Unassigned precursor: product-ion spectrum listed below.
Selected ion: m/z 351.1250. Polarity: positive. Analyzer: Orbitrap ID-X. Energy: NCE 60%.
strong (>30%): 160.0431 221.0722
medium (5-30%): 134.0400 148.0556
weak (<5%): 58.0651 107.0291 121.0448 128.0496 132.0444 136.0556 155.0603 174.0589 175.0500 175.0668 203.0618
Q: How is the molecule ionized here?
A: [M+H]+
Q: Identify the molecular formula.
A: C19H15FN4O2
Q: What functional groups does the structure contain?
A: amide, lactam, benzene ring, pyrazole, aryl fluoride
Q: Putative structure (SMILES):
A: Cc1cc(C(=O)Nc2ccc3c(c2)C(=O)NC3)nn1-c1ccc(F)cc1
